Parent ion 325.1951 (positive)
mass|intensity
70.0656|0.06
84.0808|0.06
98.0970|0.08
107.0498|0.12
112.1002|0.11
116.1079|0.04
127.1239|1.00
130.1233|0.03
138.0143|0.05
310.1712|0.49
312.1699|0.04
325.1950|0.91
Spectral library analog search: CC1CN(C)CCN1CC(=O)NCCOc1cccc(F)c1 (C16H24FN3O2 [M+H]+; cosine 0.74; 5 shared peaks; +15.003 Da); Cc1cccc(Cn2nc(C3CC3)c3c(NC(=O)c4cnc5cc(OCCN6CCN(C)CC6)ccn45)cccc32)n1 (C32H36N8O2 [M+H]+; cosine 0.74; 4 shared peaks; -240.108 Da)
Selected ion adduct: [M+H]+
What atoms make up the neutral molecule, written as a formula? C17H28N2O2S
Precursor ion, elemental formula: C17H29N2O2S+
Suggested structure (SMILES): c1cc(S(C)=O)ccc1CN1CC(C)N(CCOC)C(C)C1
Instrument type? Bruker timsTOF Pro 2
CE: 20/40/60 eV combined
Collision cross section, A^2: 185.9
